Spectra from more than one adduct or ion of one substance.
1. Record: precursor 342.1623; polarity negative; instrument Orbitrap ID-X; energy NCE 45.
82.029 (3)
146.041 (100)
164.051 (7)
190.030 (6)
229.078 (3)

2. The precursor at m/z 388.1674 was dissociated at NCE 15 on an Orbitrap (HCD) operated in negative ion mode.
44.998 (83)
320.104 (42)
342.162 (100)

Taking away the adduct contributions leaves 343.1696 from 342.1623 as [M-H]-, 343.1692 from 388.1674 as [M+HCOO]-.
1. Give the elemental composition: C19H22FN3O2
2. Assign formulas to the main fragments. from the [M-H]- precursor, 146.041 C9H5FN-, 82.029 C4H4NO-
3. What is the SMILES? O=C(NCC1CCN1C1CCOCC1)c1cc(F)c2ncccc2c1
